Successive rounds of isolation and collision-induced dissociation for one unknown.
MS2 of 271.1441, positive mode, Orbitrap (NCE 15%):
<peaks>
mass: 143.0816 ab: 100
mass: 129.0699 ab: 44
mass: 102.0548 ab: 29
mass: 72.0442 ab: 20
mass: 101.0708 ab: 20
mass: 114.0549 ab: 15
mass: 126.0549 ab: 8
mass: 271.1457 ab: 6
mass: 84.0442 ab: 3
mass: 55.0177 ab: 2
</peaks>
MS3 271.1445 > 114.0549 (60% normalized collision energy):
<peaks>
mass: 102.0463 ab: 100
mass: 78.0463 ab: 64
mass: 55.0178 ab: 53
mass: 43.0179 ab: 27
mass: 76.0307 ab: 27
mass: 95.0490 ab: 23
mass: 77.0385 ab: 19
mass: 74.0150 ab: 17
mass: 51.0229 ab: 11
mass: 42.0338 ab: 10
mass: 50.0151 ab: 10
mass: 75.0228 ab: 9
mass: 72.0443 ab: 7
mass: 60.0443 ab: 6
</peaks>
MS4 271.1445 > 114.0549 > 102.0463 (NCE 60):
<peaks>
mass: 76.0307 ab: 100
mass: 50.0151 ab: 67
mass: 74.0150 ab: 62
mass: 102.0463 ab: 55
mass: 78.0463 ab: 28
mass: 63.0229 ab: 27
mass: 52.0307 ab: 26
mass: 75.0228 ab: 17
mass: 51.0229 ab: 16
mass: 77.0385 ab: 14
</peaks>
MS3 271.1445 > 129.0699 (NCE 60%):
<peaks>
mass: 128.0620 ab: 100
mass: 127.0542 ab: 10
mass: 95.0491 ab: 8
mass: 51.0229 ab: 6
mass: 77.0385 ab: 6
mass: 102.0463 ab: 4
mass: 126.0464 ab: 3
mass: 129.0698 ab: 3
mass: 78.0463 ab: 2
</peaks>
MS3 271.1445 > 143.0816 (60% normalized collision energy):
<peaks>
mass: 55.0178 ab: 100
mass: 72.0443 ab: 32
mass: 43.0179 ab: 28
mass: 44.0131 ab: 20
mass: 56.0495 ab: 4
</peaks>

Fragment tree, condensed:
C16H19N2O2+ -(C11H11N)-> C5H8NO2+
C16H19N2O2+ -(C6H10N2O2)-> C10H9+
C16H19N2O2+ -(C10H8)-> C6H11N2O2+
Q: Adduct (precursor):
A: [M+H]+
Q: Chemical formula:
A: C16H18N2O2
Q: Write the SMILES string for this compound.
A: CC(=O)N1CC(C(=O)N2C3CCC2c2ccccc23)C1
